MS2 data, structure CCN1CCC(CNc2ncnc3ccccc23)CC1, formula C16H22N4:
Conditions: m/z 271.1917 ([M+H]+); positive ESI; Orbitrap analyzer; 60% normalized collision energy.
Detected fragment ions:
big peaks (over 30%): 126.127 | mid-size peaks (5 to 30%): 58.065 / 69.070 / 72.080 / 84.080 / 97.088 / 98.096 | small peaks (up to 5%): 56.049 / 82.065 / 124.112 / 146.071 / 158.071
